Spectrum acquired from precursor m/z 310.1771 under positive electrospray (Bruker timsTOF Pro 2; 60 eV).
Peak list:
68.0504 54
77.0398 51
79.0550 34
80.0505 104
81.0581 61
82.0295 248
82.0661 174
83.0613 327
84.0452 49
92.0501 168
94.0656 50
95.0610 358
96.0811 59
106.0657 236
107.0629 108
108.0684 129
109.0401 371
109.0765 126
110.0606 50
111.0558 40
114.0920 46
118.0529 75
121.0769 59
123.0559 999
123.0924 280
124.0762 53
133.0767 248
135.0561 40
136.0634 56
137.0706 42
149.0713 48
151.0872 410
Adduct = [M+H]+
Formula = C15H23N3O4
Groups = carboxylic acid, amide, methoxy, pyrrolidine, pyrazole
Smiles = COCC1(C(=O)O)CCCN1C(=O)c1cn(C)nc1C(C)C
